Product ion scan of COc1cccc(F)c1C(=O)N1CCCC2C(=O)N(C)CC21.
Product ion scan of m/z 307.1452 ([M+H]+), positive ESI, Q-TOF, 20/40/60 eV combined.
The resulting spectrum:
75.0235:4 77.0390:2 95.0293:5 97.0451:3 110.0168:18 138.0120:13 153.0353:100 307.1470:6
Ion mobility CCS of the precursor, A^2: 166.4
